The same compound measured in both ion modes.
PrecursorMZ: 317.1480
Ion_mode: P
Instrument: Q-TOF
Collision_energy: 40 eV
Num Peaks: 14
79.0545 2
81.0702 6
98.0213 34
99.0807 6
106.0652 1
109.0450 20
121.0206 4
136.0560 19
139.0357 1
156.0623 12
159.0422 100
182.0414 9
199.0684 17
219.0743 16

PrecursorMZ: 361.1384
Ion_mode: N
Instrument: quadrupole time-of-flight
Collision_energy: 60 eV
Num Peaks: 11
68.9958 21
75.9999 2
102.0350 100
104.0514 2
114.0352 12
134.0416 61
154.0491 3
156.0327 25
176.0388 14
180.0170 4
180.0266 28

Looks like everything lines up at 316.1407 from 317.1480 as [M+H]+, 316.1402 from 361.1384 as [M+HCOO]- neutral.
1. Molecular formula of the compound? C15H19F3N2O2
2. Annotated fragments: from the [M+HCOO]- precursor, 180.0266 C9H4F2NO-; 134.0416 C8H5FN-; 114.0352 C8H4N-; 102.0350 C7H4N-; 68.9958 CF3-
3. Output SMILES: CC1(NC(=O)NC(c2ccccc2)C(F)(F)F)CCOCC1
